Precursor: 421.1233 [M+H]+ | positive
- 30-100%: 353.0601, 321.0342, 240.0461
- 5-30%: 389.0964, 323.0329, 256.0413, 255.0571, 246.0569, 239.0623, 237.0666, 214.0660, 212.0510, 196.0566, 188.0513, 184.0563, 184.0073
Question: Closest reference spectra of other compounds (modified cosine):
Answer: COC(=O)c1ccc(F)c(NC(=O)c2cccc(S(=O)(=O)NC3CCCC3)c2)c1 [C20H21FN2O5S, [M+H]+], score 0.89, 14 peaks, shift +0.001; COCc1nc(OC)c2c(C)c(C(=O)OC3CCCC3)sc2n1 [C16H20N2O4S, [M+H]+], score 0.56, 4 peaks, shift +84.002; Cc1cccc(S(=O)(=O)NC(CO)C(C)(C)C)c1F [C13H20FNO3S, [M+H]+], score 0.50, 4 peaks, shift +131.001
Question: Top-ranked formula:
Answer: C20H21FN2O5S
Question: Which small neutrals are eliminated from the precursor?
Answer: CH4O (methanol) to 389.0964
Question: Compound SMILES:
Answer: COC(=O)c1cc(NC(=O)c2cccc(S(=O)(=O)NC3CCCC3)c2)ccc1F
Question: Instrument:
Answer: Bruker timsTOF Pro 2
Question: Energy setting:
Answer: 20/40/60 eV combined
Question: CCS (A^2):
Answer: 187.2
